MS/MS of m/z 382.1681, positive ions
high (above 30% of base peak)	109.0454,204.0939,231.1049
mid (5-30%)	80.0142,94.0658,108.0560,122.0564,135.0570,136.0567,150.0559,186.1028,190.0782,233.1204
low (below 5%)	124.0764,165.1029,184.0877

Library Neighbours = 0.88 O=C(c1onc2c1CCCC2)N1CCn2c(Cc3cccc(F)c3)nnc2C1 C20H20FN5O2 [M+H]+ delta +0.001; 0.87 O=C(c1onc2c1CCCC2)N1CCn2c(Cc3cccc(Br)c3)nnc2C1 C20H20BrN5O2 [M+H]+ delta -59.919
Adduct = [M+H]+
Neutral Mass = 381.1601
Formula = C20H20FN5O2
Fragments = 231.1049 C12H12FN4+; 204.0939 C11H11FN3+; 190.0782 C10H9FN3+; 186.1028 C11H12N3+; 109.0454 C7H6F+
Diagnostic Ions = 109.0454 = fluorobenzyl
Smiles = O=C(c1onc2c1CCCC2)N1CCn2c(Cc3ccccc3F)nnc2C1
Instrument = Bruker timsTOF Pro 2
Collision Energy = 60 eV
Ccs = 195.4
